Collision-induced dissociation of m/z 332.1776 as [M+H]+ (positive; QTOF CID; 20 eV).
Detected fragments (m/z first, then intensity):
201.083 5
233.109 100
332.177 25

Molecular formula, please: C18H22FN3O2
Putative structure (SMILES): COC1CC(C(=O)N2CCCC2)N(Cc2ccc(F)cc2C#N)C1
Chemical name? 5-fluoro-2-{[(2S,4S)-4-methoxy-2-(pyrrolidine-1-carbonyl)pyrrolidin-1-yl]methyl}benzonitrile
